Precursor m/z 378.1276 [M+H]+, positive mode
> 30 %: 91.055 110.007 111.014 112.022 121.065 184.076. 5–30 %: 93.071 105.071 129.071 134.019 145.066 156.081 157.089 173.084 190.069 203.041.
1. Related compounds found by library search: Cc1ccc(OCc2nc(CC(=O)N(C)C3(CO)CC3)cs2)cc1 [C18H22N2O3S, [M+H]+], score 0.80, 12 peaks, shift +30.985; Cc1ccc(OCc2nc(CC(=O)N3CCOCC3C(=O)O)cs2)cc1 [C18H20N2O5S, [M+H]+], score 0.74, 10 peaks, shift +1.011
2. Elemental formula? C21H19N3O2S
3. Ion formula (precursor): C21H20N3O2S+
4. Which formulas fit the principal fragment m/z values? 190.069 C11H12NS+; 121.065 C8H9O+; 112.022 C5H6NS+; 111.014 C5H5NS+; 110.007 C5H4NS+; 105.071 C8H9+; 93.071 C7H9+; 91.055 C7H7+
5. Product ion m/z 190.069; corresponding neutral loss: C10H8N2O2
6. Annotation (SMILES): c1cc(OCc2nc(Cn3cnc4c(C)cccc4c3=O)cs2)ccc1C
7. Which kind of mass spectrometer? Bruker timsTOF Pro 2
8. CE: 60 eV
9. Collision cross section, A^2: 180.5
